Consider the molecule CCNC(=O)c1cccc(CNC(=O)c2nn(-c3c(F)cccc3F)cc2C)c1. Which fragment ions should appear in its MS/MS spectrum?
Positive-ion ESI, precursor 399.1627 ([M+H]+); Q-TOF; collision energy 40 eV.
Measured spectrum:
MAJOR (30-100%): m/z 119.049 [C8H7O+], 221.052 [C11H7F2N2O+]
MODERATE (5-30%): m/z 91.054 [C7H7+], 162.091 [C10H12NO+], 354.105 [C19H14F2N3O2+]
MINOR (0-5%): m/z 187.087 [C11H11N2O+], 283.104, 306.104, 311.099 [C18H13F2N2O+]
